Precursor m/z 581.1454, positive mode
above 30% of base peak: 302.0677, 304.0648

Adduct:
[2M+Na]+
Elemental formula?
C13H14ClN3O2
Instrument:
Bruker timsTOF Pro 2
Energy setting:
20 eV
CCS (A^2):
230.2
